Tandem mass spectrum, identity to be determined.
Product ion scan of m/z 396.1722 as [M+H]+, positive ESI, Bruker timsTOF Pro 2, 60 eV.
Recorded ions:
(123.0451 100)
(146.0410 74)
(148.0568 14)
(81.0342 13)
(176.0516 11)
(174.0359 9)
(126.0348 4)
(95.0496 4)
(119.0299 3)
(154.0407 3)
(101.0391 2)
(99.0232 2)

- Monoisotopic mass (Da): 395.1645
- Proposed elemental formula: C22H22FN3O3
- Top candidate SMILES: c1c(F)ccc2ncc(C(=O)N3CCC(NC(=O)c4cc(C)oc4C)CC3)cc12
- Library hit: N-[1-(6-fluoroquinoline-3-carbonyl)piperidin-4-yl]-2,5-dimethylfuran-3-carboxamide
